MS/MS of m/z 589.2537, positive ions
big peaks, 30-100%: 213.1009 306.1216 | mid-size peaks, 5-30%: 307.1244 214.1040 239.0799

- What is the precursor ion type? [2M+Na]+
- Formula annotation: C16H17N3O2
- Candidate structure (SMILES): CC1CC(NC(=O)c2ccc[nH]2)C(=O)N1c1ccccc1
- MS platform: Bruker timsTOF Pro 2
- Energy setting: 60 eV
- CCS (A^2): 239.0
